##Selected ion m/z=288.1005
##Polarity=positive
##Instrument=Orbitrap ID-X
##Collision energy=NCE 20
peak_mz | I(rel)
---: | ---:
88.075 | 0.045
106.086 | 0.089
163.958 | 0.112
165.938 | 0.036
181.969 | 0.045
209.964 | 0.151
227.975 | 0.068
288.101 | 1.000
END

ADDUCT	[M+Na]+
CANDIDATE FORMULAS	C14H16FNO3 (-0.5 ppm), C7H16FN7OS (-3.1 ppm), C11H17F2NO4 (-4.8 ppm); 10 CHNOPSFCl formulas within 5 ppm
FORMULA	C14H16FNO3
PRECURSOR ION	C14H16FNNaO3+
SMILES	c1(C)cc(C(=O)N2CCCC(C(=O)O)C2)ccc1F
